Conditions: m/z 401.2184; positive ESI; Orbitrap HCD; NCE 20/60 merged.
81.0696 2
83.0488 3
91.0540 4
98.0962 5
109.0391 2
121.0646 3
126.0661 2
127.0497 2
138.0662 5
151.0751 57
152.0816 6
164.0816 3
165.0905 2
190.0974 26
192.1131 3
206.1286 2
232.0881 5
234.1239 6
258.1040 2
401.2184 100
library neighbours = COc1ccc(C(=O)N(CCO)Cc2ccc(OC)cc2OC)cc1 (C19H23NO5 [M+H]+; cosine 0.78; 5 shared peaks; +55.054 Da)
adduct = [M+H]+
neutral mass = 400.2111
formula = C21H28N4O4
fragments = 234.1239 C12H16N3O2+; 190.0974 C10H12N3O+; 152.0816 C7H10N3O+; 151.0751 C9H11O2+; 98.0962 C6H12N+
name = N-[(3,5-DIMETHOXYPHENYL)METHYL]-2-[1-(2-METHOXYPYRIMIDIN-4-YL)PIPERIDIN-4-YL]ACETAMIDE
smiles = C1(CC(=O)NCc2cc(OC)cc(OC)c2)CCN(c2ccnc(OC)n2)CC1
